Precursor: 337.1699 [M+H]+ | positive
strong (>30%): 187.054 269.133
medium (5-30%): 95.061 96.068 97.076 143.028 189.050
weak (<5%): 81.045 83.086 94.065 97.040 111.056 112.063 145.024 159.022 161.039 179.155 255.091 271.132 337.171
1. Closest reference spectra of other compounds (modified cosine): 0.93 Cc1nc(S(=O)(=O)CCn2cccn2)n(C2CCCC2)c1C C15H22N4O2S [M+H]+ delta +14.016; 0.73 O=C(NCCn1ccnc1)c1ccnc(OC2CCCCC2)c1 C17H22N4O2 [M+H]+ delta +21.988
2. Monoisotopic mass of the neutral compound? 336.1620
3. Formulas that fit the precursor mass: C16H21F5N2 (+0.4 ppm), C16H24N4O2S (+1.9 ppm), C8H23ClF2N8O2 (+7.6 ppm); 43 CHNOPSFCl formulas within 10 ppm
4. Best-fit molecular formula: C16H24N4O2S
5. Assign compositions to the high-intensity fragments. 269.133 C13H21N2O2S+, 143.028 C5H7N2OS+, 96.068 C5H8N2+
6. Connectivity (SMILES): Cc1nc(S(=O)(=O)CCn2cccn2)n(C2CCCCC2)c1C
7. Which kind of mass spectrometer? Bruker timsTOF Pro 2
8. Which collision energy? stepped 20/40/60 eV
9. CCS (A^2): 173.8
